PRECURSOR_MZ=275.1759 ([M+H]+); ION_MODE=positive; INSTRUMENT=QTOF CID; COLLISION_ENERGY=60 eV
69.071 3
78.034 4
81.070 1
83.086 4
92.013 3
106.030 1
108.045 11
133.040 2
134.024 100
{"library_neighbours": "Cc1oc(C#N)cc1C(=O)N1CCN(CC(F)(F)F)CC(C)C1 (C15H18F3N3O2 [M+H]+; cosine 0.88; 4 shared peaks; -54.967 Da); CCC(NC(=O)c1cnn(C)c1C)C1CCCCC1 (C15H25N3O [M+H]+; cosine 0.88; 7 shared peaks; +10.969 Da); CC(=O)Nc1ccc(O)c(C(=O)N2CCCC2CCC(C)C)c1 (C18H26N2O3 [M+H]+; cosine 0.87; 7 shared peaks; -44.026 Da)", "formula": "C16H22N2O2", "groups": "amide, nitrile, furan", "smiles": "CCC1CCC(CNC(=O)c2cc(C#N)oc2C)CC1"}
